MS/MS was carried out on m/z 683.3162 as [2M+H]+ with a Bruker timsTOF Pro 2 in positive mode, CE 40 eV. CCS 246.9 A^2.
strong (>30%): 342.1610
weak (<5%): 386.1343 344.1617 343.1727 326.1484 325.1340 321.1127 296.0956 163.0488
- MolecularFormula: C19H20FN3O2
- Tentative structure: NC(=O)Nc1cccc(C(=O)N2CCCC2Cc2ccc(F)cc2)c1
